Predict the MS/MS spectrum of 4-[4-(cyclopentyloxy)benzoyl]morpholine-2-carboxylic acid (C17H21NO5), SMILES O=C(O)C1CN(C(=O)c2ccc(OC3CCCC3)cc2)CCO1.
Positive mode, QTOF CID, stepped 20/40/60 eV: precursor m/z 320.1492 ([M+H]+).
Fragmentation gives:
>30%: [121.0288 [C7H5O2+], 189.0917 [C12H13O2+]]
5-30%: [93.0339 [C6H5O+], 320.1502 [C17H22NO5+]]
<5%: [65.0388 [C5H5+], 274.1448 [C16H20NO3+]]
